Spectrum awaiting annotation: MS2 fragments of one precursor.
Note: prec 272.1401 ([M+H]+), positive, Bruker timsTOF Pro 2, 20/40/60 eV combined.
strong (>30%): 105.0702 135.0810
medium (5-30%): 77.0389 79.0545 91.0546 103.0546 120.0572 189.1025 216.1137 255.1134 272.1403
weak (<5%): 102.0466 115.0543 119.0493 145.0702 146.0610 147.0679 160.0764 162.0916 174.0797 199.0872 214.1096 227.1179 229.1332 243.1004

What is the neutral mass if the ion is [M+H]+? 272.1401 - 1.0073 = 271.1328 Da.
Against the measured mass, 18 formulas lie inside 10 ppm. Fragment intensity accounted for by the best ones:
C15H17N3O2 +2.8 ppm, 100%
C10H18ClN7 +5.9 ppm, 95%
C8H14FN9O +8.4 ppm, 96%
Fragment-based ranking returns C15H17N3O2; error = +2.8 ppm, RDBE = 9.
Fragment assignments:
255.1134 C15H15N2O2+, loss of ammonia (H3N)
216.1137 C12H14N3O+, loss of C3H4O
135.0810 C9H11O+, loss of C6H7N3O
120.0572 C6H6N3+, loss of C9H12O2
105.0702 C8H9+, loss of C7H9N3O2
103.0546 C8H7+, loss of C7H11N3O2
91.0546 C7H7+, loss of C8H11N3O2; benzyl/tropylium
79.0545 C6H7+, loss of C9H11N3O2
77.0389 C6H5+, loss of C9H13N3O2; phenyl
Observed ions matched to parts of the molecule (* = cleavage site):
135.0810 *CCc1ccc(OC)cc1
105.0702 *CCc1ccc(*)cc1
103.0546 *CCc1ccc(*)cc1
91.0546 *Cc1ccc(*)cc1
Spectrum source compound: CCc1nc(C#N)c(NCCc2ccc(OC)cc2)o1, C15H17N3O2.
